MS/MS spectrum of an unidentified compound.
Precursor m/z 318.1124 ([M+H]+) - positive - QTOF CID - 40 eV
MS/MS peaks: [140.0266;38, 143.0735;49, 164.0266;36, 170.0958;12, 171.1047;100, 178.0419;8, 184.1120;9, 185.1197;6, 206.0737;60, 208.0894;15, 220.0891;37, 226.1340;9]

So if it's [M+H]+, the molecule itself is 318.1124 - 1.0073 = 317.1051 Da.
Taking C15H16ClN5O from the 55 candidates at 10 ppm (+2.5 ppm error, RDBE 10).
With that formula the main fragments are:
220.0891 C13H15ClN+, loss of C2H2N4O
208.0894 C12H15ClN+, loss of C3H2N4O
206.0737 C12H13ClN+, loss of C3H4N4O
184.1120 C13H14N+, loss of C2H3ClN4O
171.1047 C12H13N+, loss of C3H4ClN4O
170.0958 C12H12N+, loss of C3H5ClN4O
164.0266 C9H7ClN+, loss of C6H10N4O
143.0735 C10H9N+, loss of C5H8ClN4O
140.0266 C7H7ClN+, loss of C8H10N4O
Fragments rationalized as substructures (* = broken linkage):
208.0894 *N1CC2(CCCC2)c2cccc(Cl)c21
206.0737 *N1CC2(CCCC2)c2cccc(Cl)c21
171.1047 *c1cccc2c1N(*)CC21CCCC1
170.0958 *c1cccc2c1N(*)CC21CCCC1
Best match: 1-{7'-chloro-1',2'-dihydrospiro[cyclopentane-1,3'-indol]-1'-yl}-2-(1H-1,2,3,4-tetrazol-1-yl)ethan-1-one (C15H16ClN5O), SMILES O=C(Cn1cnnn1)N1CC2(CCCC2)c2cccc(Cl)c21
